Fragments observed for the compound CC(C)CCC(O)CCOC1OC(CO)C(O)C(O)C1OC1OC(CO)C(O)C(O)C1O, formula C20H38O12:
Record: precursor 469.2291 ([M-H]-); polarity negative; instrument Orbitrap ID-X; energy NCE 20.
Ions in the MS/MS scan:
59.0135:62[C2H3O2-] 71.0133:197[C3H3O2-] 89.0241:79[C3H5O3-] 101.0240:240[C4H5O3-] 113.0240:157[C5H5O3-] 143.0350:50[C6H7O4-] 159.0299:52[C6H7O5-] 161.0450:362[C6H9O5-] 307.1746:999[C14H27O7-] 469.2276:606[C20H37O12-]
